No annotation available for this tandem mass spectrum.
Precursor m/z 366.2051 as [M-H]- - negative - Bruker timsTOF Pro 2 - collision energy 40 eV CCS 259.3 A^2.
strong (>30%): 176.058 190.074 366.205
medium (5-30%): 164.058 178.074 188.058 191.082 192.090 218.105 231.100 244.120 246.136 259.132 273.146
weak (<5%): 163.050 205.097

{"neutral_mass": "367.2121", "precursor_ion": "C19H24N7O-", "fragments": "191.082 C8H9N5O-; 190.074 C8H8N5O-; 178.074 C7H8N5O-; 176.058 C7H6N5O-; 164.058 C6H6N5O-", "formula": "C19H25N7O", "groups": "tertiary amine, aniline nitrogen, pyridine, pyrazole, pyrimidine", "smiles": "CN(Cc1ccccn1)C1CCCN(c2nc3c(cnn3C)c(=O)[nH]2)CC1"}
